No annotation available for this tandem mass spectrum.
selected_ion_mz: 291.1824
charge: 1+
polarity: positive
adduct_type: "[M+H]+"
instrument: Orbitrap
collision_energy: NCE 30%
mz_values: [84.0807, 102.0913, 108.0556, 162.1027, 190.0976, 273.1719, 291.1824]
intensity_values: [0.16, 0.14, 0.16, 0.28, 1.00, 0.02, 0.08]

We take [M+H]+, so the intact neutral weighs 291.1824 - 1.0073 = 290.1751 Da.
Note: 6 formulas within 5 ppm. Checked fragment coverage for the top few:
C8H22N10S +0.6 ppm, 18%
C12H23FN4O3 -1.0 ppm, 18%
C13H27N2O3P -2.8 ppm, 18%
C15H22N4O2 +2.9 ppm, 100%
C14H27ClN2O2 -3.4 ppm, 18%
m/z 190.0976 fits C15H22N4O2 (as C10H12N3O+) and rules out C8H22N10S.
Since C15H22N4O2 explains more fragment intensity than any rival, it was chosen (+2.9 ppm, RDBE 7).
Formulas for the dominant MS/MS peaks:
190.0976 C10H12N3O+, loss of C5H11NO
162.1027 C9H12N3+, loss of C6H11NO2
108.0556 C5H6N3+, loss of C10H17NO2
102.0913 C5H12NO+, loss of C10H11N3O
84.0807 C5H10N+, loss of C10H13N3O2; tetrahydropyridinium (piperidine type)
ID: O=C(C1CCN(c2cnccn2)CC1)N1CCCC1CO  FORMULA: C15H22N4O2
